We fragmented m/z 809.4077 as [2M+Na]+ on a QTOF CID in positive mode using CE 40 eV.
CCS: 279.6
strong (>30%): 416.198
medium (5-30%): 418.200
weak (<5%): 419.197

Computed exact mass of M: 393.2086
Provide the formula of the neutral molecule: C20H31N3O3S
